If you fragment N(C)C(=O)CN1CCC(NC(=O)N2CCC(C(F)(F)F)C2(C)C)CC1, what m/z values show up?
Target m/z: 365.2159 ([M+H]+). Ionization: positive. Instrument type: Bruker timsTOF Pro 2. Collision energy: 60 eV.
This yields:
**STRONG (> 30 %)** 152.069 [C6H9F3N+], 139.087
**MEDIUM (5–30 %)** 132.063 [C6H8F2N+], 111.061 [C7H8F+], 96.082 [C6H10N+], 109.045
**WEAK (≤ 5 %)** 82.066 [C5H8N+], 96.045 [C5H6NO+]
